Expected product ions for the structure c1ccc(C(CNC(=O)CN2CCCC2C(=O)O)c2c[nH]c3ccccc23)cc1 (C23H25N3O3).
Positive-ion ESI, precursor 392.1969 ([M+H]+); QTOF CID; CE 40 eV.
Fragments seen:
[128.0715,100%; 220.1131,57%; 100.0768,49%; 346.1925,20%; 229.1344,17%; 82.0662,15%; 84.0822,8%; 103.0552,4%; 70.0664,4%; 127.0875,3%; 142.0664,3%; 205.0897,2%]
CCS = 193.0
